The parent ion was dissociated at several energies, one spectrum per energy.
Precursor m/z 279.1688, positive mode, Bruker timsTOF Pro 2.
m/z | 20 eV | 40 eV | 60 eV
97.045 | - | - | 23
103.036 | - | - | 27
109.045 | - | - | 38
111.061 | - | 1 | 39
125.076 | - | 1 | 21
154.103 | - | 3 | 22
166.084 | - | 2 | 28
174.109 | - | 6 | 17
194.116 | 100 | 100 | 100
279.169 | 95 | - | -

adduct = [M+H]+
fragments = 194.116 C9H15F3N+, 174.109 C9H14F2N+, 166.084 C7H11F3N+, 154.103 C9H13FN+, 125.076 C8H10F+, 103.036 C5H5F2+
formula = C13H21F3N2O
smiles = C(=O)(CN1CCC(C(F)(F)F)C(C)(C)C1)NC1CC1
name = N-cyclopropyl-2-[3,3-dimethyl-4-(trifluoromethyl)piperidin-1-yl]acetamide
